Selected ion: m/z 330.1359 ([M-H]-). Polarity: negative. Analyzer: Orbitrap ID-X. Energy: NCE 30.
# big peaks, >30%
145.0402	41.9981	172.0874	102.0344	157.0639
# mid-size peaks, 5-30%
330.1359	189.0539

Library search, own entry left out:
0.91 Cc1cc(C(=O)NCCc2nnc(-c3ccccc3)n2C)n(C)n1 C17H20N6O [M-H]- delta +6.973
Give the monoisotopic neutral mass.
331.1433
Formulas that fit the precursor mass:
C19H17N5O (-0.4 ppm), C13H24F3NO3S (+0.8 ppm), C14H17F4N5 (+3.5 ppm), C10H26ClN5O3S (-4.0 ppm); 22 CHNOPSFCl formulas within 5 ppm
MolecularFormula:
C19H17N5O
Translate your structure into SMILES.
Cn1c(CCNC(=O)c2cccc(C#N)c2)nnc1-c1ccccc1
